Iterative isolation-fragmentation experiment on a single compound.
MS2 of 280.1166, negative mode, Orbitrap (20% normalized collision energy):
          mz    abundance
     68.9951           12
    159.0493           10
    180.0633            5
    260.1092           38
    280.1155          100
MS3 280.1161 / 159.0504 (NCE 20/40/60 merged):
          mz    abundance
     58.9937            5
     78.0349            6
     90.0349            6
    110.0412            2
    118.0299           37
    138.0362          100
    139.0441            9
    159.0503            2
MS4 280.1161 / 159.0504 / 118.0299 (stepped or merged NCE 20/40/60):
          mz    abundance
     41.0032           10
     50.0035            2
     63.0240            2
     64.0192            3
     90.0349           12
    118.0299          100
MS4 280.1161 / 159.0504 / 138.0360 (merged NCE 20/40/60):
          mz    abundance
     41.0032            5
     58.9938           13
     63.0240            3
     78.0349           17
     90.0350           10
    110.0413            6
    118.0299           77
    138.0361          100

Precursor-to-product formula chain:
C12H17F3NO3-, minus C5H10FO2 gives C7H7F2NO-, minus F2H3 gives C7H4NO-
C12H17F3NO3-, minus C5H10FO2 gives C7H7F2NO-, minus FH2 gives C7H5FNO-
{"adduct": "[M-H]-", "formula": "C12H18F3NO3", "smiles": "CC(C)(C)OC(=O)N1CCC(C(=O)C(F)(F)F)CC1"}
